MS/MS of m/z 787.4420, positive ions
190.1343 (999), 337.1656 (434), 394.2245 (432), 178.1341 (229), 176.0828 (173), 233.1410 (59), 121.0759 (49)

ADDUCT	[2M+H]+
NEUTRAL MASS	393.2165
FORMULA	C22H27N5O2
PRECURSOR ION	C44H55N10O4+
FRAGMENTS	394.2245 C22H28N5O2+, 337.1656 C19H21N4O2+, 233.1410 C12H17N4O+, 190.1343 C11H16N3+, 178.1341 C10H16N3+, 176.0828 C9H10N3O+, 121.0759 C7H9N2+
SMILES	c1c(C(C)NC(=O)NCc2ccc(N3CCN(C)CC3)nc2)oc2ccccc12
INSTRUMENT	Bruker timsTOF Pro 2
COLLISION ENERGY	60 eV
CCS	271.1
